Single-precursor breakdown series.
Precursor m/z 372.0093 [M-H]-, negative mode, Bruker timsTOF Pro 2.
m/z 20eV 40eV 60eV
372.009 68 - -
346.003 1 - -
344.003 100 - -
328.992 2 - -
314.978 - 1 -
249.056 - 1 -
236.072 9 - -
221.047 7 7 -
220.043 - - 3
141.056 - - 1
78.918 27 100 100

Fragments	78.918 Br-
Formula	C15H12BrN5O2
Smiles	COc1ccc(C(=O)Nc2cccc(-c3nnn[nH]3)c2)c(Br)c1
